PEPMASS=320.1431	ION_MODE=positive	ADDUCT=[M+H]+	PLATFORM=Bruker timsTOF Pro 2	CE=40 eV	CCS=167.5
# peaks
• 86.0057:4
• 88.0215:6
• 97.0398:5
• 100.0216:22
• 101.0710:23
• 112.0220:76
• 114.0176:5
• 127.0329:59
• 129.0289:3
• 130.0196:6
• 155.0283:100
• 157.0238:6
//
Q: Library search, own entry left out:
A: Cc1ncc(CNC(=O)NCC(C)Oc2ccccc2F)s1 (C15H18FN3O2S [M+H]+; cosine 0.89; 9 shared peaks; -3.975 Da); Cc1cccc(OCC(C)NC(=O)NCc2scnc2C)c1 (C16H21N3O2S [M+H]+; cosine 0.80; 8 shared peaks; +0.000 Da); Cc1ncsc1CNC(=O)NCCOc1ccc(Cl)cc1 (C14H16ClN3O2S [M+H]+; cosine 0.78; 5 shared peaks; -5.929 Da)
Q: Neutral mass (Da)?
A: 319.1354
Q: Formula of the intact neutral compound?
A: C16H21N3O2S
Q: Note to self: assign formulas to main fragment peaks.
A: 155.0283 C6H7N2OS+, 127.0329 C5H7N2S+, 112.0220 C5H6NS+, 101.0710 C4H9N2O+, 100.0216 C4H6NS+
Q: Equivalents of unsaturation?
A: 8
Q: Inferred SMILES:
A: c1(CNC(=O)NCC(C)Oc2ccccc2C)cnc(C)s1
